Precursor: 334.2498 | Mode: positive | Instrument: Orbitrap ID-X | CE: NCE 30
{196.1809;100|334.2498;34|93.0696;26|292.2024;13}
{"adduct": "[M+H]+", "candidate_formulas": "C17H36NO3P (-2.3 ppm), C19H31N3O2 (+2.7 ppm), C18H36ClNO2 (-2.8 ppm); 5 CHNOPSFCl formulas within 5 ppm", "formula": "C19H31N3O2", "fragments": "292.2024 C16H26N3O2+, 196.1809 C11H22N3+, 93.0696 C7H9+", "smiles": "CC(C)CCn1ncc(NC(=O)C2CC23CCOCC3)c1C(C)C"}
